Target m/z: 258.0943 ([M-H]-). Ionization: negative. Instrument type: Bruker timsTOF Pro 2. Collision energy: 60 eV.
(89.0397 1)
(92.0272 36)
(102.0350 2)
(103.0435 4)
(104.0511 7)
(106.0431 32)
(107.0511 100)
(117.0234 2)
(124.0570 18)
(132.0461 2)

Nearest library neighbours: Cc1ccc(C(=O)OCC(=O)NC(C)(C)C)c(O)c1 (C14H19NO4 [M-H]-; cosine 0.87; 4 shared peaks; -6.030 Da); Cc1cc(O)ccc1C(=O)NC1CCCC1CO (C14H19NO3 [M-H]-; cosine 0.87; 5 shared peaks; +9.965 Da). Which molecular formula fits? C15H14FNO2. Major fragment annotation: 124.0570 C7H7FN-; 92.0272 C6H4O-. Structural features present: amide, phenol, benzene ring, aryl fluoride. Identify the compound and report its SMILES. Cc1cc(O)cc(C(=O)Nc2ccc(C)c(F)c2)c1.
